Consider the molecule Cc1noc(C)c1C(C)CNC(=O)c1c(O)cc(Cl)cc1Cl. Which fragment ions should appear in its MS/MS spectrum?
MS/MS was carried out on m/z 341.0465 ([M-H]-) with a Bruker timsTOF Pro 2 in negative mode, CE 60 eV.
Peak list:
strong (>30%): 124.9802 [C6H2ClO-] 89.0031 [C6HO-]
medium (5-30%): 160.9553 [C6H3Cl2O-] 145.0145 125.9883
weak (<5%): 160.9706 160.9631 80.0497 [C5H6N-]
CCS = 177.8
